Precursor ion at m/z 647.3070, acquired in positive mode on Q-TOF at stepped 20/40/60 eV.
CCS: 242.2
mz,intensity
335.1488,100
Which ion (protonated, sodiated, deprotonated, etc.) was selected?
[2M+Na]+
Molecular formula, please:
C17H20N4O2
Give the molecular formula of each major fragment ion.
335.1488 C17H20N4NaO2+
